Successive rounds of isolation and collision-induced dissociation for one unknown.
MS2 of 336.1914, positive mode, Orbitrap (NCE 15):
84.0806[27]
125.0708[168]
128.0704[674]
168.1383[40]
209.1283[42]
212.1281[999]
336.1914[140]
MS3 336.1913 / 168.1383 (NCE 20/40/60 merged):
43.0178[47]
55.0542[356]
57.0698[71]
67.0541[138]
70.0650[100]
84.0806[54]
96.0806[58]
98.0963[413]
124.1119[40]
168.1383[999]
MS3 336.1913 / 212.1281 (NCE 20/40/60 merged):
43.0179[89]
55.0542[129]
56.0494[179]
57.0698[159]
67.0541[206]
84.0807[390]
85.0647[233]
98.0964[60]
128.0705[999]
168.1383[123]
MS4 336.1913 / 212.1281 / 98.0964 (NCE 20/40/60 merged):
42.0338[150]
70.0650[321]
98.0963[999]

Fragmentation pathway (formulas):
C17H26N3O4+, minus C7H8N2O3 gives C10H18NO+
C17H26N3O4+, minus C6H8N2O gives C11H18NO3+, minus C5H6O3 gives C6H12N+
Adduct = [M+H]+
Formula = C17H25N3O4
Smiles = Cc1cc(OC2CCCN(C(=O)OC3CCOCC3)C2)nc(C)n1
